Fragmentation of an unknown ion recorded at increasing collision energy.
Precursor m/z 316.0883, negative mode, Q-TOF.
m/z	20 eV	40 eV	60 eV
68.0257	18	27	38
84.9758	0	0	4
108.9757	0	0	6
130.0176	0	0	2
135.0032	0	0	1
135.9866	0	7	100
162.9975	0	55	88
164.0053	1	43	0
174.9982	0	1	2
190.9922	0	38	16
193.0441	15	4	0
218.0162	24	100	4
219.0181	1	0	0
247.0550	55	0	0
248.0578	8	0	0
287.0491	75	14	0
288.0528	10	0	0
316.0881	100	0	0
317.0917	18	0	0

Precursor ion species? [M-H]-. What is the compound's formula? C14H15N5O2S. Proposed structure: CCOc1ccc2nc(NC(=O)CCn3cncn3)sc2c1.
